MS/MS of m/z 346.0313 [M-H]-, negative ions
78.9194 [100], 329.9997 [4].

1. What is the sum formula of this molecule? C14H14BrN5O
2. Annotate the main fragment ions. 329.9997 C13H9BrN5O-, 78.9194 Br-
3. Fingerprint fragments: 78.9194 = bromide
4. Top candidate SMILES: c1(Nc2ccc(Br)c(OC)c2)nc(C)nc2c1cnn2C
5. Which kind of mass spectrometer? Bruker timsTOF Pro 2
6. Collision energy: 60 eV
7. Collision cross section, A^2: 174.1
